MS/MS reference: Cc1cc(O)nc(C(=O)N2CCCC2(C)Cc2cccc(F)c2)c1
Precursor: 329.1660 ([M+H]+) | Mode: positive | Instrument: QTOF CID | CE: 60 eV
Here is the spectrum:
above 30% of base peak: 108.0448 [C6H6NO+] 109.0454 [C7H6F+]
5-30%: 80.0502 83.0297 103.0548 115.0549 133.0453 [C9H6F+] 135.0609 [C9H8F+]
